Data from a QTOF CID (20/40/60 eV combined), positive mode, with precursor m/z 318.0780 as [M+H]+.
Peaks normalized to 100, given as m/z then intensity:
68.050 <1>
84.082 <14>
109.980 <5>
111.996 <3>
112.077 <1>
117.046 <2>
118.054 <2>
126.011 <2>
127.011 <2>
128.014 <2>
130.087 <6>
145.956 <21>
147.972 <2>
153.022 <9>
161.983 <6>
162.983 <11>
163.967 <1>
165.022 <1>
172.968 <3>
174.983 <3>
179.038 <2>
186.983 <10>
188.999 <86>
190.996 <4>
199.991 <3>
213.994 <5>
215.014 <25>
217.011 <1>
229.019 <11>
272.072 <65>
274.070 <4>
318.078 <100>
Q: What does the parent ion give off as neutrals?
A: CH2O2 (formic acid (or H2O + CO)) to 272.072
Q: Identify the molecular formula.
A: C13H17Cl2N3O2
Q: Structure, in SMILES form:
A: CCC(C(=O)O)N1CCN(c2ncc(Cl)cc2Cl)CC1
